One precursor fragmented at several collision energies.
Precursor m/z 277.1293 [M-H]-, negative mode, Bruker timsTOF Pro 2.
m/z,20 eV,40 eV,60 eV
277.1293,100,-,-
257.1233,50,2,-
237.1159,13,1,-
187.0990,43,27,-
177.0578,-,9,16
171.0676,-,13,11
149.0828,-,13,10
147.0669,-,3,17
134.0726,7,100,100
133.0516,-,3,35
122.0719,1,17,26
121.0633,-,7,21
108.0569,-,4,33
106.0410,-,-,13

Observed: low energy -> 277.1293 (C11H16F3N4O-) base peak; high energy -> 134.0726 (C7H8N3-) base peak.
Which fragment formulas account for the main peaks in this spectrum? 257.1233 C11H15F2N4O-, 237.1159 C11H14FN4O-, 149.0828 C7H9N4-, 147.0669 C7H7N4-, 134.0726 C7H8N3-, 122.0719 C6H8N3-, 108.0569 C5H6N3-, 106.0410 C5H4N3-. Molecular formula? C11H17F3N4O. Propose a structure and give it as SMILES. Cc1n[nH]c(C2CCOC2CN(C)CC(F)(F)F)n1.
